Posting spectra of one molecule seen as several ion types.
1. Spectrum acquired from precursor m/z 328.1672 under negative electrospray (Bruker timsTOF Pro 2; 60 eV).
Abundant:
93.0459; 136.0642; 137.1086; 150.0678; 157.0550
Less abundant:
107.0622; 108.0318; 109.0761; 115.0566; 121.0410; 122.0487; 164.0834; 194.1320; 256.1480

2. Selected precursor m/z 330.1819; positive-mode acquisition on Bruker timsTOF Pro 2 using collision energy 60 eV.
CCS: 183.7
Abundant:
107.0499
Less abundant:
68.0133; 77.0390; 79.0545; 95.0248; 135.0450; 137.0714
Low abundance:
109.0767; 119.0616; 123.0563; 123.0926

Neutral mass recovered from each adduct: 329.1745 from 328.1672 as [M-H]-, 329.1746 from 330.1819 as [M+H]+.
formula: C18H23N3O3
fragments: from the [M-H]- precursor, 157.0550 C10H7NO-, 150.0678 C7H8N3O-, 137.1086 C8H13N2-, 136.0642 C7H8N2O-, 93.0459 C5H5N2-
smiles: CCn1cc(C(=O)N(C)Cc2ccc(C(=O)O)cc2)c(C(C)C)n1
